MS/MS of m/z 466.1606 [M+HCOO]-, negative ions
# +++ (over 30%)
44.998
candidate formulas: C18H24ClN7O3 (-1.2 ppm), C17H28ClN3O7 (+1.9 ppm), C14H25FN7O5P (-3.5 ppm); 81 CHNOPSFCl formulas within 5 ppm
formula: C18H24ClN7O3
precursor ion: C19H25ClN7O5-
fragments: 44.998 CHO2-
rdbe: 10
smiles: CCOC(=O)CCNC(=O)N1CCN(Cc2nnnn2-c2ccc(Cl)cc2)CC1
instrument: Orbitrap ID-X
collision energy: 20% (normalized)
